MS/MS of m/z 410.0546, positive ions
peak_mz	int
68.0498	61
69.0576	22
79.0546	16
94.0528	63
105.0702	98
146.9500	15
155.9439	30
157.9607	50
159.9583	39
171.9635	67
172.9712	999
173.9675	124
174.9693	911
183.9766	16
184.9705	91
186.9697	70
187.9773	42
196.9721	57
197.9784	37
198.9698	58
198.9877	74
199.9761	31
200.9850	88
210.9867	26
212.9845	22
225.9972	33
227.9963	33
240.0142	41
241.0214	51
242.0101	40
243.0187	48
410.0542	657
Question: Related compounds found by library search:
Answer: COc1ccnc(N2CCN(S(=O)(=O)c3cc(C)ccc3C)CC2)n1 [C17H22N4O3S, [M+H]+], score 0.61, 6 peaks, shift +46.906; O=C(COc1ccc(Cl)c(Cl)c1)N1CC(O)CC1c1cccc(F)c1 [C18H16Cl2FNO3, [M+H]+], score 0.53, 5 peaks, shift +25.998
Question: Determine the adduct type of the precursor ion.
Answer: [M+H]+
Question: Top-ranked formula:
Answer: C17H20BrN3O2S
Question: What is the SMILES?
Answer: c1cc(C)c(C)cc1S(=O)(=O)N1CCN(c2ccc(Br)cn2)CC1
Question: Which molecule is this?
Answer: 1-(5-bromopyridin-2-yl)-4-(3,4-dimethylbenzenesulfonyl)piperazine
Question: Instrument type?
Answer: Bruker timsTOF Pro 2
Question: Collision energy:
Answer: 20/40/60 eV combined
Question: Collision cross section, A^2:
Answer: 187.5
